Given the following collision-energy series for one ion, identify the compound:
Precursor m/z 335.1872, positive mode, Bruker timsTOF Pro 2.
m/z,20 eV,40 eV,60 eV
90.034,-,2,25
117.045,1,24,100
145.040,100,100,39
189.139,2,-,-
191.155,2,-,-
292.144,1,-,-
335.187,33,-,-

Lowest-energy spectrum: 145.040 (C8H5N2O+) on top. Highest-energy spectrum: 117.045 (C7H5N2+) on top.
Which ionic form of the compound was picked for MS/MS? [M+H]+
Note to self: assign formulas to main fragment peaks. 145.040 C8H5N2O+, 117.045 C7H5N2+
Which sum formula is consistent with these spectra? C20H22N4O
SMILES: C1CN(c2cccc(C)c2C)CCN1C(=O)c1ccc2[nH]cnc2c1
